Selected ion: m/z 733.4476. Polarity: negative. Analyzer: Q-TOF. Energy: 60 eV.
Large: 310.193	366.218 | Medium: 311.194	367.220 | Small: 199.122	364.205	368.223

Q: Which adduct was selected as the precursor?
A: [2M-H]-
Q: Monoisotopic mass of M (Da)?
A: 367.2260
Q: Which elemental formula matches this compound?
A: C22H29N3O2
Q: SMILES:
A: CCC(=O)N1CCCC(C(=O)Nc2c(C(C)C)c(C)nc3ccccc23)C1
Q: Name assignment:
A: N-[2-methyl-3-(propan-2-yl)quinolin-4-yl]-1-propanoylpiperidine-3-carboxamide
